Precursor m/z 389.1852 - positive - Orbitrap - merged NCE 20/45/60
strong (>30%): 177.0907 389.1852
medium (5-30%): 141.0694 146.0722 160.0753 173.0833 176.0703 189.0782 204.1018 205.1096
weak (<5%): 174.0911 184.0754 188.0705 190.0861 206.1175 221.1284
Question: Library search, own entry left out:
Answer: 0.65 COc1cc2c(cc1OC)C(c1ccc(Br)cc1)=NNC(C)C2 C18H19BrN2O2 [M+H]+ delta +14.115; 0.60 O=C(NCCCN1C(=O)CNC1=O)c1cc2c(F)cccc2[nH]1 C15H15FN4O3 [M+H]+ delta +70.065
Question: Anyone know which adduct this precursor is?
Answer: [M+H]+
Question: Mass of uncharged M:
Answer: 388.1787
Question: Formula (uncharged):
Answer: C24H24N2O3
Question: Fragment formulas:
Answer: 204.1018 C12H14NO2+; 177.0907 C11H13O2+; 176.0703 C10H10NO2+; 146.0722 C10H10O+; 141.0694 C11H9+
Question: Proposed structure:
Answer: COc1cc2c(cc1OC)C(=NNC(=O)Cc1cccc3ccccc13)CCC2
